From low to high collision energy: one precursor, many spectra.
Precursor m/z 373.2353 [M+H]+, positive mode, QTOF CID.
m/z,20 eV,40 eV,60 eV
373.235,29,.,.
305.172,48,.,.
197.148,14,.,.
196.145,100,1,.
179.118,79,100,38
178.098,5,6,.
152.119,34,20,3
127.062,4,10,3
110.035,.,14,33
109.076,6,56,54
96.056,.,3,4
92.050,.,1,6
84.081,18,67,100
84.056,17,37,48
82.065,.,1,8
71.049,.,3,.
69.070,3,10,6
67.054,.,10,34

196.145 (C10H18N3O+) is most intense at low collision energy but is overtaken by 84.081 (C5H10N+) at high collision energy.
Product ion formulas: 305.172 C14H21N6O2+, 196.145 C10H18N3O+, 179.118 C10H15N2O+, 152.119 C8H14N3+, 127.062 C4H7N4O+, 110.035 C4H4N3O+, 109.076 C6H9N2+, 84.081 C5H10N+
Composition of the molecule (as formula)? C19H28N6O2
Identify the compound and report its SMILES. CC(C)c1nc(C2(NC(=O)Nc3cnn(C(C)C4CC4)c3)CCCC2)no1
